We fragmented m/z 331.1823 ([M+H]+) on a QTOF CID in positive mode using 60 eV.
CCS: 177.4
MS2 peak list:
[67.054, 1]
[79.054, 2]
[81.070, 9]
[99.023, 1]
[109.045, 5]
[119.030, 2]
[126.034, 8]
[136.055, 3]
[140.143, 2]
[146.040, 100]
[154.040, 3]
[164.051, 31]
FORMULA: C19H23FN2O2
FRAGMENTS: 164.051 C9H7FNO+; 146.040 C9H5FN+; 126.034 C9H4N+; 109.045 C7H6F+; 81.070 C6H9+
DIAGNOSTIC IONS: 109.045 = fluorobenzyl
GROUPS: amide; lactam; benzene ring; piperidine; aryl fluoride
SMILES: c1c(F)ccc2c1NC(=O)CC2C(=O)N1CCCC2CCCCC21
